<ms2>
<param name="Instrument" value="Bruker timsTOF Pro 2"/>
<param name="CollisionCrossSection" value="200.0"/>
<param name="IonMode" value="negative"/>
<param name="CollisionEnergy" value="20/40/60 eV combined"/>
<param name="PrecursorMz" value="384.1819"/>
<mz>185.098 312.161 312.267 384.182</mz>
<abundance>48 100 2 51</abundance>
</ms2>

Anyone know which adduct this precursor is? [M-H]-. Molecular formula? C22H27NO5. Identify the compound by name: 3-[N-(oxan-4-yl)-1-{5-[3-(propan-2-yl)phenyl]furan-2-yl}formamido]propanoic acid. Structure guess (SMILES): CC(C)c1cccc(-c2ccc(C(=O)N(CCC(=O)O)C3CCOCC3)o2)c1.
